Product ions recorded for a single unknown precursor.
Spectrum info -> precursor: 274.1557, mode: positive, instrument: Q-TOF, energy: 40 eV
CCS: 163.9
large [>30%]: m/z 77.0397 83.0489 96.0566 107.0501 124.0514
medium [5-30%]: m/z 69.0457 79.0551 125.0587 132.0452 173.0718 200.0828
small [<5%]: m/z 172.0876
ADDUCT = [M+H]+
NEUTRAL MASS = 273.1477
PRECURSOR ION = C15H20N3O2+
FRAGMENTS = 107.0501 C7H7O+; 96.0566 C4H6N3+; 77.0397 C6H5+
DIAGNOSTIC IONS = 77.0397 = phenyl
FORMULA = C15H19N3O2
RDBE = 8
GROUPS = amide, benzene ring, pyrazole
NAME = N-[1-(butan-2-yl)-1H-pyrazol-5-yl]-2-phenoxyacetamide
SMILES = CCC(C)n1nccc1NC(=O)COc1ccccc1
